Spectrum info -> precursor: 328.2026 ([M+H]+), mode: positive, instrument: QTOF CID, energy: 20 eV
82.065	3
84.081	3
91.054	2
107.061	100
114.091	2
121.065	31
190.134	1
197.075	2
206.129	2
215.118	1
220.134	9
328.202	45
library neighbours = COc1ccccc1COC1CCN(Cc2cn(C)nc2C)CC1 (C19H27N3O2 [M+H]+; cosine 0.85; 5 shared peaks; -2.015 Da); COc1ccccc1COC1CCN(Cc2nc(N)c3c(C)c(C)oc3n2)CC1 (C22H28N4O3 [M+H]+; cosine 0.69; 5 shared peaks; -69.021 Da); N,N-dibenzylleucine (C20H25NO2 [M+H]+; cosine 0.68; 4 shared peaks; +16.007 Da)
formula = C19H25N3O2
precursor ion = C19H26N3O2+
diagnostic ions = 91.054 = benzyl/tropylium, 84.081 = tetrahydropyridinium (piperidine type)
smiles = C=Cn1cc(CN2CCC(OCc3ccccc3OC)CC2)cn1
